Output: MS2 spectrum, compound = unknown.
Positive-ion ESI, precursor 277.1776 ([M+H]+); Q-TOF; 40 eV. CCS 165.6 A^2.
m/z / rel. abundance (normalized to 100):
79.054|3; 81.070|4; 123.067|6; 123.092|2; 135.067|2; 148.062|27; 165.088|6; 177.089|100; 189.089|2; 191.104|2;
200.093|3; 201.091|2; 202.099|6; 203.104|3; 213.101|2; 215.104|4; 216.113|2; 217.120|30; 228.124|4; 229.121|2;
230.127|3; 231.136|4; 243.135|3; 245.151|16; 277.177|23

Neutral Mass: 276.1699
Precursor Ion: C13H21N6O+
Neutral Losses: CH4O (methanol) to 245.151
Formula: C13H20N6O
Rdbe: 7
Name: 4-[3-(methoxymethyl)-3-methylpyrrolidin-1-yl]-1-methyl-1H-pyrazolo[3,4-d]pyrimidin-6-amine
Smiles: COCC1(C)CCN(c2nc(N)nc3c2cnn3C)C1
